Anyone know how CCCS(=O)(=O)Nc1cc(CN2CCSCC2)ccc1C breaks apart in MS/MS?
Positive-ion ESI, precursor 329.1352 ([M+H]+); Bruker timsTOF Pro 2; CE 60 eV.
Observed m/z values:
- >30%: 91.0548 118.0656 119.0734
- 5-30%: 77.0391 93.0700 106.0658
- <5%: 79.0548 80.0503 93.0578 103.0550 104.0502 117.0575 134.0604
